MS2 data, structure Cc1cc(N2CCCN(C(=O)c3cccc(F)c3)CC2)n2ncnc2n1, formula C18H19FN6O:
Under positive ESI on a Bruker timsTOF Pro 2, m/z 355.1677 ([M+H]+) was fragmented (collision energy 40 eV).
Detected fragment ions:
m/z, Abund [%]
84.0809, 4
95.0293, 6
123.0244, 100
162.0783, 7
178.0673, 3
188.0937, 15
190.1089, 8
206.0982, 35
355.1688, 19
Ion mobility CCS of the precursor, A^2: 175.4
